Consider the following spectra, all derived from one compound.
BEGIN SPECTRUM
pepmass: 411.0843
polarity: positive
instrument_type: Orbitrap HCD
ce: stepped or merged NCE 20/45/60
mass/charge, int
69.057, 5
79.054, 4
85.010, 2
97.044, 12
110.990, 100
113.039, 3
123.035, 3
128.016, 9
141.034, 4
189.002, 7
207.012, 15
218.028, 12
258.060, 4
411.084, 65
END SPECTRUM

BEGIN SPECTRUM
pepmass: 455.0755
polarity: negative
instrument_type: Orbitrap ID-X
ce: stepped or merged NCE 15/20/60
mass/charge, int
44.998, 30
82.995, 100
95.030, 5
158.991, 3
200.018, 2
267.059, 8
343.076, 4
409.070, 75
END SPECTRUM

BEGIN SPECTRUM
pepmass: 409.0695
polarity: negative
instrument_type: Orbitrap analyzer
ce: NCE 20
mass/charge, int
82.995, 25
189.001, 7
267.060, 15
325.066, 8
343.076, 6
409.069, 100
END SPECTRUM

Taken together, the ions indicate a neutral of 410.0770 from 411.0843 as [M+H]+; 410.0773 from 455.0755 as [M+HCOO]-; 410.0768 from 409.0695 as [M-H]-.
1. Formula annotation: C18H19FN2O4S2
2. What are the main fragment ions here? from the [M+H]+ precursor, 218.028 C8H9FNO3S+, 189.002 C7H6FO3S+, 128.016 C5H6NOS+, 110.990 C5H3OS+, 97.044 C6H6F+
3. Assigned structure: COc1ccc(F)cc1S(=O)(=O)N1CC2CC1CC2NC(=O)c1cccs1
